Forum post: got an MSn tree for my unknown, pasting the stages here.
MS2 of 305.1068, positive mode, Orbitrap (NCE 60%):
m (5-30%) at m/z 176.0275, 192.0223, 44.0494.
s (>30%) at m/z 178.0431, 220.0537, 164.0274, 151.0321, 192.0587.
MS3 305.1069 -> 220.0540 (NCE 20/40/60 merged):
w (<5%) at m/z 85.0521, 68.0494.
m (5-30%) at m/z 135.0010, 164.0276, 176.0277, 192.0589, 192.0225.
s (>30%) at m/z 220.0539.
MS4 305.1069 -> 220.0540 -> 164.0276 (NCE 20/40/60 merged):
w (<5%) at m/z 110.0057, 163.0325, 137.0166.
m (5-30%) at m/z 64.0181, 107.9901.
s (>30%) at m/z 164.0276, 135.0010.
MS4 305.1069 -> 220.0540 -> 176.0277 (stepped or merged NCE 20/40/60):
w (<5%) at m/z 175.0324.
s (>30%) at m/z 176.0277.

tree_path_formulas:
C14H17N4O2S+ -(C4H7NO)-> C10H10N3OS+ -(C3H4O)-> C7H6N3S+
C14H17N4O2S+ -(C4H7NO)-> C10H10N3OS+ -(C2H4O)-> C8H6N3S+
adduct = [M+H]+
formula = C14H16N4O2S
smiles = c1csc2ncnc(N3CCOC(C(=O)NC4CC4)C3)c12
